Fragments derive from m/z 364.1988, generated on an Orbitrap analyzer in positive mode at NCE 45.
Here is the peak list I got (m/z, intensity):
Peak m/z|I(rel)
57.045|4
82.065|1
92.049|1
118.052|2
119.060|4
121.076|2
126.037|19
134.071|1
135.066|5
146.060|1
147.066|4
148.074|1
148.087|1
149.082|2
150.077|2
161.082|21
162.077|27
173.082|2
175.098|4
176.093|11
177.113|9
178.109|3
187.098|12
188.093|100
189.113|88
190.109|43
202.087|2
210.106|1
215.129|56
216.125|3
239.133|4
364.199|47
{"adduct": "[M+H]+", "formula": "C18H21N9", "groups": "aniline nitrogen, pyrazole", "smiles": "Cc1cc2c(N3CCCN(c4ccc5nnc(C)n5n4)CC3)nccn2n1"}
